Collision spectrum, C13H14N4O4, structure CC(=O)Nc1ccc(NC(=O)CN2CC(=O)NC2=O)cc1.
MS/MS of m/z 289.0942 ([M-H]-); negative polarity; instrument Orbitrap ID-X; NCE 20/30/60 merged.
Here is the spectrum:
strong (above 30% of base peak): [41.9981 [CNO-]; 149.0719 [C8H9N2O-]; 218.0930 [C11H12N3O2-]; 246.0878 [C12H12N3O3-]; 289.0938 [C13H13N4O4-]]
medium (5-30%): [106.0537 [C6H6N2-]; 133.0408 [C7H5N2O-]; 175.0512 [C9H7N2O2-]]
weak (below 5%): [113.0354 [C4H5N2O2-]; 191.0821 [C10H11N2O2-]]
